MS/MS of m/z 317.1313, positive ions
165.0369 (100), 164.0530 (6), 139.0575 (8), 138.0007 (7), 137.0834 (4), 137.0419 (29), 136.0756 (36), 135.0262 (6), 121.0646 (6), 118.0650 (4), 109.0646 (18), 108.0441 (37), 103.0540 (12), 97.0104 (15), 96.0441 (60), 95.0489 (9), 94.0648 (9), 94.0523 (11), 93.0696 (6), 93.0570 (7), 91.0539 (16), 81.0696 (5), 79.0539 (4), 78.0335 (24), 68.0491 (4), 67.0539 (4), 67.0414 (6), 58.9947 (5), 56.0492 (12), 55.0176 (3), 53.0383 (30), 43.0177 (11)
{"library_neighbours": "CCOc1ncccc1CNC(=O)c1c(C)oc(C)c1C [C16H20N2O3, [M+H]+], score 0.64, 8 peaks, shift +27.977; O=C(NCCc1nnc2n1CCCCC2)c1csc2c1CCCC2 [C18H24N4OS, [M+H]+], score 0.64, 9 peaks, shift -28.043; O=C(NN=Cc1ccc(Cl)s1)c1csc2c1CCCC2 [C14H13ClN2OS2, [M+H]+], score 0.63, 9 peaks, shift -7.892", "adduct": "[M+H]+", "formula": "C17H20N2O2S", "smiles": "CCC(=NNC(=O)c1csc2c1CCCC2)c1ccc(C)o1", "instrument": "Orbitrap ID-X", "collision_energy": "NCE 60%"}
